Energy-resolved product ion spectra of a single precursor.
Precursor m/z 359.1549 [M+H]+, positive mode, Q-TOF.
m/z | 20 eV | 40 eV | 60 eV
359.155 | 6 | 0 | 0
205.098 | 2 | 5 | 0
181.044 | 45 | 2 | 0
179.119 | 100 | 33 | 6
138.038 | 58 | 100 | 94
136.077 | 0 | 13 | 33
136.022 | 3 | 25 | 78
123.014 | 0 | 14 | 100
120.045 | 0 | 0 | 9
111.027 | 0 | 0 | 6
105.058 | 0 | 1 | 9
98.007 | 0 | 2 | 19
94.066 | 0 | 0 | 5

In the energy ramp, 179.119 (C10H15N2O+) starts as the base peak and 123.014 (C6H5NS+) ends as it.
Major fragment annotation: 181.044 C8H9N2OS+, 179.119 C10H15N2O+, 138.038 C7H8NS+, 136.077 C8H10NO+, 136.022 C7H6NS+, 123.014 C6H5NS+, 98.007 C4H4NS+
MolecularFormula: C18H22N4O2S
Common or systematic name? N-[cyclopropyl(1,3-thiazol-2-yl)methyl]-4-(2-hydroxyphenyl)piperazine-1-carboxamide
What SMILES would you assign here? O=C(NC(c1nccs1)C1CC1)N1CCN(c2ccccc2O)CC1
